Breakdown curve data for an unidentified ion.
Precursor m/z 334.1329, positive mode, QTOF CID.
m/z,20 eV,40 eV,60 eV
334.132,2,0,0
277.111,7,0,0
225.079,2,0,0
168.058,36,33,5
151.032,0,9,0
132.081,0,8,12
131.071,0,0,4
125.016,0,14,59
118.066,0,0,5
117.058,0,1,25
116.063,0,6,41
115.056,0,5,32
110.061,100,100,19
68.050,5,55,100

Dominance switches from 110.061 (C6H8NO+) to 68.050 (C4H6N+) across the collision energy range.
ADDUCT: [M+H]+
FRAGMENTS: 168.058 C9H11ClN+, 132.081 C9H10N+, 125.016 C7H6Cl+, 117.058 C8H7N+, 116.063 C9H8+, 115.056 C9H7+, 110.061 C6H8NO+, 68.050 C4H6N+
FORMULA: C17H20ClN3O2
NAME: 3-[2-(2-chlorophenyl)cyclopropyl]-1-[(3,5-dimethyl-1,2-oxazol-4-yl)methyl]-1-methylurea
SMILES: Cc1noc(C)c1CN(C)C(=O)NC1CC1c1ccccc1Cl
